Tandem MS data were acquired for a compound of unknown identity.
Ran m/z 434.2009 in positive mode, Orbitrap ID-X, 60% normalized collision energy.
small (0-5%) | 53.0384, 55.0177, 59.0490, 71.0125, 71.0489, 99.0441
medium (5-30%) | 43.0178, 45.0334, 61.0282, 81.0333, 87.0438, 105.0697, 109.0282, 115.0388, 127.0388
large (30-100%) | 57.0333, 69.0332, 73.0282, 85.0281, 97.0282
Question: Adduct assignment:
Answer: [M+NH4]+
Question: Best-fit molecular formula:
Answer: C19H28O10
Question: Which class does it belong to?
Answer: Organic oxygen compounds > Organooxygen compounds > Carbohydrates and carbohydrate conjugates
Question: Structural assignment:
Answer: OCC1OC(OCCc2ccccc2)C(OC2OCC(O)C(O)C2O)C(O)C1O
Question: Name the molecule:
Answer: Phenethyl 2-O-(beta-D-xylopyranosyl)-beta-D-glucopyranoside
